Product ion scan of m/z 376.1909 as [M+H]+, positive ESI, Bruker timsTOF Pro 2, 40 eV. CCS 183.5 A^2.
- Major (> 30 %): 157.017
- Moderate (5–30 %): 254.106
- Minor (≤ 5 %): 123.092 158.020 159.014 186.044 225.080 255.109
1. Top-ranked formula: C19H26ClN5O
2. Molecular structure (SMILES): C(=O)(c1nn(C)c(C)c1Cl)N1CCCC(N(C)Cc2ccccn2)CC1
